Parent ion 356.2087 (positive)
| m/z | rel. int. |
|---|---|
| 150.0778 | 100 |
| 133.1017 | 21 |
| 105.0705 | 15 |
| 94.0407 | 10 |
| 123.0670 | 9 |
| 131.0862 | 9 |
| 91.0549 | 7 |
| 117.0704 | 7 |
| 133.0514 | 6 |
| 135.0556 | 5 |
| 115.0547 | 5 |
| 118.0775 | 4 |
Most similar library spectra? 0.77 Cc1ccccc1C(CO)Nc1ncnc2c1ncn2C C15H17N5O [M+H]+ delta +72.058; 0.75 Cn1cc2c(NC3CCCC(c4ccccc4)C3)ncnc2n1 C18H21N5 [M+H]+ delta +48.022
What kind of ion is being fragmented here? [M+H]+
Mass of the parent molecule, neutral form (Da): 355.2008
State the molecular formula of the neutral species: C19H25N5O2
Main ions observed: 150.0778 C6H8N5+; 133.1017 C10H13+; 133.0514 C6H5N4+; 131.0862 C10H11+; 117.0704 C9H9+; 115.0547 C9H7+; 105.0705 C8H9+; 91.0549 C7H7+
Anything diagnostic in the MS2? 91.0549 = benzyl/tropylium
Q: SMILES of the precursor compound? Cc1ccc(C)c(C(C)N(C)c2ncnc3c2ncn3C(CO)CO)c1
Instrument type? Bruker timsTOF Pro 2
Collision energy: 60 eV
Collision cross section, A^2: 185.3
